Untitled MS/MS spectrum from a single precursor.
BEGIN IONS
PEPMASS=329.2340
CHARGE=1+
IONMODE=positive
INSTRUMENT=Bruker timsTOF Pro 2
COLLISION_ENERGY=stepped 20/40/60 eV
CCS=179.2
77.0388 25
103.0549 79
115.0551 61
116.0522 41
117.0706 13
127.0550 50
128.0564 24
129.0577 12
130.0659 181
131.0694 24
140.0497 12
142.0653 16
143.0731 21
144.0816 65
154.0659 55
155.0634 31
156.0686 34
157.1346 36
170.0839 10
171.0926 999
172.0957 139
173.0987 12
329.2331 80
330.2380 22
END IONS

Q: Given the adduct [M+H]+, what is the neutral mass? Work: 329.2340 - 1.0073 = 328.2267 Da.
Filtering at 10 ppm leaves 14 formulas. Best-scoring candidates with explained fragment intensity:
C19H28N4O +1.3 ppm, 83%
C16H29FN4O2 -2.2 ppm, 7%
C9H26F2N10O +2.5 ppm, 63%
C12H25FN10 +6.0 ppm, 11%
Best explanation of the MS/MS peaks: C19H28N4O (+1.3 ppm, RDBE 8).
Peak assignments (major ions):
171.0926 C11H11N2+, loss of C8H18N2O
157.1346 C8H17N2O+, loss of C11H12N2
156.0686 C10H8N2+, loss of C9H21N2O
154.0659 C11H8N+, loss of C8H21N3O
Candidate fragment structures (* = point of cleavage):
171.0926 *Cc1cn(C)nc1-c1ccccc1
157.1346 *N1CCN(C(CC)CO)CC1
156.0686 *c1cn(C)nc1-c1ccccc1
We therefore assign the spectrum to CCC(CO)N1CCN(Cc2cn(C)nc2-c2ccccc2)CC1, a compound of formula C19H28N4O.
Other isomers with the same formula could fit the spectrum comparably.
